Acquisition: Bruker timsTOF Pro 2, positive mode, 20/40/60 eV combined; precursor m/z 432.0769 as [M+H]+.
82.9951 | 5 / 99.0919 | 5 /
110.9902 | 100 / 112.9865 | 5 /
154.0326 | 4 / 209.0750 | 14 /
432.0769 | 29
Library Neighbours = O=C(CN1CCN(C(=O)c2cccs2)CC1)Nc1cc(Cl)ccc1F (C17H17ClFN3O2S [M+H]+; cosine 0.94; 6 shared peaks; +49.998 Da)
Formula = C18H17ClF3N3O2S
Name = N-[2-chloro-5-(trifluoromethyl)phenyl]-2-[4-(thiophene-3-carbonyl)piperazin-1-yl]acetamide
Smiles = O=C(CN1CCN(C(=O)c2ccsc2)CC1)Nc1cc(C(F)(F)F)ccc1Cl
